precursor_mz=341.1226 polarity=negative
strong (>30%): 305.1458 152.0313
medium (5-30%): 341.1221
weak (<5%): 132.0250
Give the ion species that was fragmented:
[M+Cl]-
Computed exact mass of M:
306.1544
Which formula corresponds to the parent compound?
C17H20F2N2O
Best-matching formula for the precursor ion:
C17H20ClF2N2O-
Losses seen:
ClH (hydrogen chloride) to 305.1458
Inferred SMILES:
CC1(C)CCC(NC(=O)c2cc3c(F)cc(F)cc3[nH]2)CC1
Which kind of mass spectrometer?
Orbitrap ID-X
Collision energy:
stepped or merged NCE 15/20/60
